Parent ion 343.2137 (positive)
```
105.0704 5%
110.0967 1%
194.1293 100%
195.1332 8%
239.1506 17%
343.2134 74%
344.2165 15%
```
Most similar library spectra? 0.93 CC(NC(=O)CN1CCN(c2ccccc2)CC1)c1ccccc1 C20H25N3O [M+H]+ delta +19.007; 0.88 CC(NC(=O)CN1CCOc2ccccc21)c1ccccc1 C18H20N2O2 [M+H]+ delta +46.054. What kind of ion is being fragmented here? [M+H]+. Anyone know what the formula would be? C19H26N4O2. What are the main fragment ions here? 239.1506 C11H19N4O2+, 194.1293 C10H16N3O+, 105.0704 C8H9+. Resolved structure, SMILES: Cc1noc(C2CCCN(C(C)C(=O)NC(C)c3ccccc3)C2)n1. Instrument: Bruker timsTOF Pro 2. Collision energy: 20 eV. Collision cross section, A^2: 185.0.
